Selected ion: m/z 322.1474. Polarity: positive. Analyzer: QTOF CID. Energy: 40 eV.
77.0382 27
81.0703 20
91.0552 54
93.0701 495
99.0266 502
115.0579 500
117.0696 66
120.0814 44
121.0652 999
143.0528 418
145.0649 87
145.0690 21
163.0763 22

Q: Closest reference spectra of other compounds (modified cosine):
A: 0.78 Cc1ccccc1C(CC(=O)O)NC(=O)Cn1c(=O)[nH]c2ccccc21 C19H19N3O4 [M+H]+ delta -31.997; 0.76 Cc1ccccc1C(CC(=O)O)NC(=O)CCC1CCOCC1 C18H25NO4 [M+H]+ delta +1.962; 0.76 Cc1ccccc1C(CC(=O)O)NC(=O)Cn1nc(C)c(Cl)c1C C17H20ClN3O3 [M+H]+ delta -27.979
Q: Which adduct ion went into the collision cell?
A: [M+H]+
Q: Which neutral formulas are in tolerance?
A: C17H23NO3S (+0.8 ppm), C14H21F2NO5 (+4.2 ppm), C13H25ClN3O2P (+8.8 ppm); 33 CHNOPSFCl formulas within 10 ppm
Q: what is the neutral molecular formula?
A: C17H23NO3S
Q: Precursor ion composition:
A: C17H24NO3S+
Q: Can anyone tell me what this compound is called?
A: 3-(2-methylphenyl)-3-[2-(thian-4-yl)acetamido]propanoic acid
Q: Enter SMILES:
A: Cc1ccccc1C(CC(=O)O)NC(=O)CC1CCSCC1
